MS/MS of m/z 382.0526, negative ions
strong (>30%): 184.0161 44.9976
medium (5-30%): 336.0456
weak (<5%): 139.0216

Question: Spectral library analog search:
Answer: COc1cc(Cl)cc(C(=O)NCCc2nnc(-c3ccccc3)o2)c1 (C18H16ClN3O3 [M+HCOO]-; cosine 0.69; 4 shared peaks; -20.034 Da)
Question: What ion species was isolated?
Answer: [M+HCOO]-
Question: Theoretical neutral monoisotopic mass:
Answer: 337.0539
Question: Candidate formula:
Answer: C16H16ClNO3S
Question: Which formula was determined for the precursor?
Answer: C17H17ClNO5S-
Question: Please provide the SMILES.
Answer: CC(=O)c1ccc(CCNC(=O)COc2ccc(Cl)cc2)s1
Question: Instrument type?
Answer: Orbitrap ID-X
Question: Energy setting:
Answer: NCE 15%
